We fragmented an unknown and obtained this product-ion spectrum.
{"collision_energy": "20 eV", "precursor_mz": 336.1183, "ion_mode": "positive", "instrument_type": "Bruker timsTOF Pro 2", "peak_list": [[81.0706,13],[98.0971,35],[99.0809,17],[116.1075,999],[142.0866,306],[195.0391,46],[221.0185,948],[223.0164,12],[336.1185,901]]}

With [M+H]+ as the ion type, we get M = 336.1183 - 1.0073 = 335.1110.
Accurate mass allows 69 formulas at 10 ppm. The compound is C16H18FN3O2S (+1.9 ppm, 9 rings plus double bonds).
Formulas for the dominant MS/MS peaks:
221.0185 C10H6FN2OS+, loss of C6H13NO
195.0391 C9H8FN2S+, loss of C7H11NO2
142.0866 C7H12NO2+, loss of C9H7FN2S
116.1075 C6H14NO+, loss of C10H5FN2OS
98.0971 C6H12N+, loss of C10H7FN2O2S
Taken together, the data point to O=C(Nc1ncc(-c2ccccc2F)s1)N1CCC(CO)CC1 (C16H18FN3O2S).
